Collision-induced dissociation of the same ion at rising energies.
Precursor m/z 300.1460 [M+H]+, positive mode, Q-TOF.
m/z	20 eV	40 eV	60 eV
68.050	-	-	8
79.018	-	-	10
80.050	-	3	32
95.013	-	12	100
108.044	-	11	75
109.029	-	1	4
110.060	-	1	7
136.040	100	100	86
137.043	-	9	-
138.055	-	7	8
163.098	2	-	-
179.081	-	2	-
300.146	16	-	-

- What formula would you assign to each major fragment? 136.040 C7H6NO2+, 108.044 C6H6NO+, 80.050 C5H6N+
- Which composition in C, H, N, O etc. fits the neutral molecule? C15H17N5O2
- Elucidated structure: Cn1cc(C(=O)N2CCN(c3ncccn3)CC2)ccc1=O
